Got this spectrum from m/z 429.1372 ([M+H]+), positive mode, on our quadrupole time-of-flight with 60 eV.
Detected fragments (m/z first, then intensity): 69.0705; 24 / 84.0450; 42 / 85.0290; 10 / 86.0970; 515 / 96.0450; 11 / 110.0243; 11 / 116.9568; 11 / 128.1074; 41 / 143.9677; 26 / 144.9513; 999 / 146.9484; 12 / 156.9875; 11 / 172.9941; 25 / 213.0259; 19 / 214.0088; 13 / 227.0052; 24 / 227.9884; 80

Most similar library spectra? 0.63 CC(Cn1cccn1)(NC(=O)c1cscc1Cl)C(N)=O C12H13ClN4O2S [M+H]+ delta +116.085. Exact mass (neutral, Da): 428.1285. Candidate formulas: C12H28F3N4O3PS2 (+1.6 ppm), C18H25ClN4O4S (+3.3 ppm), C10H26F2N6O6S2 (-5.6 ppm), C9H24ClF3N10S2 (+7.4 ppm); 242 CHNOPSFCl formulas within 10 ppm. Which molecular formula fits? C18H25ClN4O4S. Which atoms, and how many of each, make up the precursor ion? C18H26ClN4O4S+. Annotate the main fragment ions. 227.9884 C9H7ClNO2S+, 144.9513 C5H2ClOS+, 128.1074 C7H14NO+, 86.0970 C5H12N+, 84.0450 C4H6NO+. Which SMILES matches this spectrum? CC(=O)NC(C(=O)N1CC(CNC(=O)c2cc(Cl)cs2)(C(N)=O)C1)C(C)(C)C.
